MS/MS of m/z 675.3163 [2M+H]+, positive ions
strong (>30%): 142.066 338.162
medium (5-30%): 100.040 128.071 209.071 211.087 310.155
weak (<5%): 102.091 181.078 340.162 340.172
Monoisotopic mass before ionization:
337.1539
Formula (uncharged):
C18H19N5O2
Structure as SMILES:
C1C(OC)CCN1C(=O)c1cn(Cc2ccc3ncccc3c2)nn1
MS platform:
Bruker timsTOF Pro 2
Which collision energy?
20/40/60 eV combined
CCS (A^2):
245.5
